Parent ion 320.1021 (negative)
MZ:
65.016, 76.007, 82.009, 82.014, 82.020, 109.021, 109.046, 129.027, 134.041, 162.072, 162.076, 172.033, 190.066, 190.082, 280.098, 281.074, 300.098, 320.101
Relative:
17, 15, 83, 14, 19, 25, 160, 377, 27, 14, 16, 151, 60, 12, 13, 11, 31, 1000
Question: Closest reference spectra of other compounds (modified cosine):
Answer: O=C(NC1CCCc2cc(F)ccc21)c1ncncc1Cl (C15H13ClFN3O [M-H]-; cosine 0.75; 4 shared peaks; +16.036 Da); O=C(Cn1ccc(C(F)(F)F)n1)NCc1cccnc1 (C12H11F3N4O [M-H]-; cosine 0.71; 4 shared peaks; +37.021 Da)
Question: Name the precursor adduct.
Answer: [M-H]-
Question: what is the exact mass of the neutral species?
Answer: 321.1089
Question: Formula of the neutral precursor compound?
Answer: C16H14F3N3O
Question: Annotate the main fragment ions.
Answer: 172.033 C6H4F2N3O-, 129.027 C5H3F2N2-, 109.046 C7H6F-
Question: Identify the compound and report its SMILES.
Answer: FC(F)c1cc(C(=O)NC2CCCc3cc(F)ccc32)ncn1
Question: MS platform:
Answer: Bruker timsTOF Pro 2
Question: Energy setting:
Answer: 20/40/60 eV combined
Question: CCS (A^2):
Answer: 174.4
